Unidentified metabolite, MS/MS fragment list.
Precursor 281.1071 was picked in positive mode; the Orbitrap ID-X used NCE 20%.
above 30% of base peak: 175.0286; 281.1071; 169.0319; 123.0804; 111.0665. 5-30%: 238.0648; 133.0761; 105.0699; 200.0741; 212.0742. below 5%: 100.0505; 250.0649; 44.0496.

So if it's [M+H]+, the molecule itself is 281.1071 - 1.0073 = 280.0998 Da.
Candidates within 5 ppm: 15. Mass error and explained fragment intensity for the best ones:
C10H10F2N8 +0.6 ppm, 87%
C12H16N4O2S +1.5 ppm, 100%
C9H17FN4O3S -2.6 ppm, 90%
The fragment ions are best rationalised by C12H16N4O2S (delta +1.5 ppm, RDBE 7).
Fragment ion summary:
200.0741 C9H14NO2S+, loss of C3H3N3
175.0286 C4H7N4O2S+, loss of C8H10
169.0319 C8H9O2S+, loss of C4H8N4
111.0665 C4H7N4+, loss of C8H10O2S
105.0699 C8H9+, loss of C4H8N4O2S
Structural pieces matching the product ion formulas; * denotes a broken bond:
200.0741 *N(C)S(=O)(=O)c1ccc(C)cc1C
175.0286 *S(=O)(=O)N(C)Cc1ncn[nH]1
169.0319 *S(=O)(=O)c1ccc(C)cc1C
111.0665 *N(C)Cc1ncn[nH]1
The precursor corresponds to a C12H16N4O2S species with structure Cc1ccc(S(=O)(=O)N(C)Cc2ncn[nH]2)c(C)c1.
